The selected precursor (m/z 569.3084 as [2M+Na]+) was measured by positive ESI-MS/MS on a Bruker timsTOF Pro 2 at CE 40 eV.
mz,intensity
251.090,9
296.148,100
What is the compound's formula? C14H19N5O. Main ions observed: 296.148 C14H19N5NaO+; 251.090 C12H12N4NaO+. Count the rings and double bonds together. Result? 8. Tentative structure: c1(N2CCCC(NC(=O)N(C)C)C2)cccnc1C#N.
